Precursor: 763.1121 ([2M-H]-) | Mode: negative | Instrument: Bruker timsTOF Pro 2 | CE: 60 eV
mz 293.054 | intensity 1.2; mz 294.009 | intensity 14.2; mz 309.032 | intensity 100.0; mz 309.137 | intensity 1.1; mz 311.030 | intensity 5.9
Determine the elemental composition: C17H13F3N2O3S. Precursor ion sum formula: C34H25F6N4O6S2-.
